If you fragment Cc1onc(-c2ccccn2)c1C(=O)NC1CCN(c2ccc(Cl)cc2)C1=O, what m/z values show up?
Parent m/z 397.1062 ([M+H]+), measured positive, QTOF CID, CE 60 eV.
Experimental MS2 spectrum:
```
78.035 : 0.88
90.035 : 0.07
104.050 : 0.02
111.001 : 0.05
117.046 : 0.54
130.066 : 0.08
131.073 : 0.05
138.011 : 0.10
140.027 : 0.12
145.040 : 1.00
159.056 : 0.08
166.043 : 0.03
186.067 : 0.03
187.051 : 0.19
194.037 : 0.04
```
Collision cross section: 196.5
